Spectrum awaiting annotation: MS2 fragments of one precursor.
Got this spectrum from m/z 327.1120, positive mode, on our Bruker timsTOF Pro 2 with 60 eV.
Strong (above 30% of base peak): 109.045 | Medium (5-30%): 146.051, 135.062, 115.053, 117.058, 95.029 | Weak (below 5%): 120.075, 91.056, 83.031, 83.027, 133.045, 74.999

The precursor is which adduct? [M+Na]+
Suggest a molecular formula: C16H17FN2O3
Molecular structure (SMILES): O=C(c1cc(CO)on1)N1CCCC1Cc1ccc(F)cc1
